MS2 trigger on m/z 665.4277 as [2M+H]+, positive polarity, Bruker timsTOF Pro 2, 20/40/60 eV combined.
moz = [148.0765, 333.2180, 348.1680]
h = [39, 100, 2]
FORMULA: C19H28N2O3
FRAGMENTS: 333.2180 C19H29N2O3+; 148.0765 C9H10NO+
GROUPS: amide, secondary amine, benzene ring
NAME: N-[2-methyl-2-(oxan-4-yl)propyl]-2,3,4,5-tetrahydro-1,4-benzoxazepine-5-carboxamide
SMILES: CC(C)(CNC(=O)C1NCCOc2ccccc21)C1CCOCC1
